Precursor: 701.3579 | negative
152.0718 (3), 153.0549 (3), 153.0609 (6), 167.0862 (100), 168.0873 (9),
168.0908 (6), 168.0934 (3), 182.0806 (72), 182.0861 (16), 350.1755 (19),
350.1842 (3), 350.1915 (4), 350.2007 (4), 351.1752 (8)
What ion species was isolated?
[2M-H]-
Assigned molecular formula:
C22H25NO3
What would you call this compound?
4-[(2,2-diphenylethyl)carbamoyl]cyclohexane-1-carboxylic acid
Connectivity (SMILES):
O=C(O)C1CCC(C(=O)NCC(c2ccccc2)c2ccccc2)CC1
MS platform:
Bruker timsTOF Pro 2
Collision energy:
60 eV
Collision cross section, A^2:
278.2
